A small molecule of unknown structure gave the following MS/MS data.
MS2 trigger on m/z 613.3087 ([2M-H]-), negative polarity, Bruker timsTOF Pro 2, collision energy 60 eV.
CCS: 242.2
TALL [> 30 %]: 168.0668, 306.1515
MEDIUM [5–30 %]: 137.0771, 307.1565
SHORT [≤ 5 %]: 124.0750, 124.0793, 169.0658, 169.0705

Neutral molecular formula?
C17H22FNO3
Assigned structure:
CC(C)(C(=O)NC1CCC(C(=O)O)CC1)c1cccc(F)c1
Known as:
4-[2-(3-fluorophenyl)-2-methylpropanamido]cyclohexane-1-carboxylic acid
